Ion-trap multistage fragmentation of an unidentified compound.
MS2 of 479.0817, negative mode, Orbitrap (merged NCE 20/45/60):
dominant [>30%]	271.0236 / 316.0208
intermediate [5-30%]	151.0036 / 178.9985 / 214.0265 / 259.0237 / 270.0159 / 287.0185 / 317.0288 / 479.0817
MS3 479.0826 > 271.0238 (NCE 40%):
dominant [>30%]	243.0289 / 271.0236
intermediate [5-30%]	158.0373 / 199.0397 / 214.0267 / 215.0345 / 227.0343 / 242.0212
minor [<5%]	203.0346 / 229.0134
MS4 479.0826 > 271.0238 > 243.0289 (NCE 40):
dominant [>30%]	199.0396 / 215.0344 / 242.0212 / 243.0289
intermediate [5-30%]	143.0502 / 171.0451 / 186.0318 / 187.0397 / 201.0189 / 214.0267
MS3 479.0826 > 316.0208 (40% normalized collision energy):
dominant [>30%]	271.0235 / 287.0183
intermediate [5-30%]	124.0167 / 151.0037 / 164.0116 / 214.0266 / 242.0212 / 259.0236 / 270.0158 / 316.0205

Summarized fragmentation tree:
C21H19O13- -(C7H12O7)-> C14H7O6- -(CO)-> C13H7O5-
C21H19O13- -(C6H11O5)-> C15H8O8-
Adduct: [M-H]-
Formula: C21H20O13
Class: Flavonoid glycosides
Smiles: Oc1cc(-c2oc3cc(O)cc(O)c3c(=O)c2OC2OC(CO)C(O)C(O)C2O)cc(O)c1O
Name: myricetin-3-O-hexoside
